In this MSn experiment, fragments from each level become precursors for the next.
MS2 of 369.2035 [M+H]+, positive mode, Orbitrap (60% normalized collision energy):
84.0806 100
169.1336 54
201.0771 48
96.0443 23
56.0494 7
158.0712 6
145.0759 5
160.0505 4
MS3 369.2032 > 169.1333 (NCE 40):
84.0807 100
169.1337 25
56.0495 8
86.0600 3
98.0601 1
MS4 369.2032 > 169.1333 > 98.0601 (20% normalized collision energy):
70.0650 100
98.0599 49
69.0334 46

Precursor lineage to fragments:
C19H25N6O2+ -(C10H8N4O)-> C9H17N2O+ -(C4H9N)-> C5H8NO+
FORMULA: C19H24N6O2
SMILES: n1c(C)cc(NC(=O)N2CCCC(N3CCCC3=O)C2)n1-c1ccccn1
